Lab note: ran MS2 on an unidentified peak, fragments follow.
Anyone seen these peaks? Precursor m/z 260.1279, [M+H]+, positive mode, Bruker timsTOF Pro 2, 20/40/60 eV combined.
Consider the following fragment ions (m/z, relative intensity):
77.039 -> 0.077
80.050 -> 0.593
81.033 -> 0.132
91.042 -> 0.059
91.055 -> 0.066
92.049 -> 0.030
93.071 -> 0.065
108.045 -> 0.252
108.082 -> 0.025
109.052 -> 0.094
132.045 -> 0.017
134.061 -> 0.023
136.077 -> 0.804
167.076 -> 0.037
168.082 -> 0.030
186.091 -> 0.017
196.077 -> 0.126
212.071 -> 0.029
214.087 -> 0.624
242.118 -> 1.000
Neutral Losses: H2O (water) to 242.118, C2H6O (ethanol) to 214.087
Formula: C15H17NO3
Groups: alcohol; benzene ring; pyridine
Smiles: CCOc1cccc(COc2ccccc2CO)n1
